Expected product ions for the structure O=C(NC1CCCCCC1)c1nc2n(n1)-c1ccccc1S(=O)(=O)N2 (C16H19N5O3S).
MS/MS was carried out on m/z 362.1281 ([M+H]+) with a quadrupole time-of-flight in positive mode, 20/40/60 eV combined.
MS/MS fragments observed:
#m/z  INTENSITY
266.0355  100.0
249.0088  74.2
362.1293  30.2
267.0316  12.4
157.0516  11.5
90.0349  8.4
185.0466  7.2
145.0408  6.0
117.0456  4.4
223.0295  4.2
165.9964  3.9
132.0569  2.7
Collision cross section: 189.2
